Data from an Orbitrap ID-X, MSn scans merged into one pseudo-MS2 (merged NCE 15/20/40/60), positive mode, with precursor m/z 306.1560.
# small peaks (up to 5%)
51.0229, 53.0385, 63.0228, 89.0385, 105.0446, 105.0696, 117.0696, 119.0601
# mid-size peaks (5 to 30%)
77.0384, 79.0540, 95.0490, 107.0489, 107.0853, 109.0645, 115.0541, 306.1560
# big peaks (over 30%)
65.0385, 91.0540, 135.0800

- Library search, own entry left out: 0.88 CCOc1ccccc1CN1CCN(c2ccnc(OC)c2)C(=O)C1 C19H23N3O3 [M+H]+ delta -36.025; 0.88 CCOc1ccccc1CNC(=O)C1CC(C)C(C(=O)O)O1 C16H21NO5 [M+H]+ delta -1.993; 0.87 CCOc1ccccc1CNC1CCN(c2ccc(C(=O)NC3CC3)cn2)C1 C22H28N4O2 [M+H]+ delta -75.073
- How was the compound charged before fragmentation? [M+H]+
- Calc. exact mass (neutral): 305.1488
- Which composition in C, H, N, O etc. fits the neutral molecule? C14H19N5O3
- Key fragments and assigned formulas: 135.0800 C9H11O+; 91.0540 C7H7+; 65.0385 C5H5+
- Report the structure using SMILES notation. CCOc1ccccc1CNCCNC(=O)c1nonc1N
- Compound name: 4-amino-N-{2-[(2-ethoxybenzyl)amino]ethyl}-1,2,5-oxadiazole-3-carboxamide
